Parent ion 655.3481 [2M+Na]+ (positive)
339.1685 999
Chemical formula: C18H24N2O3. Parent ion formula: C36H48N4NaO6+. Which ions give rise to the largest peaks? 339.1685 C18H24N2NaO3+. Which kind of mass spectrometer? Bruker timsTOF Pro 2. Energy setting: 40 eV. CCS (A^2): 244.7.
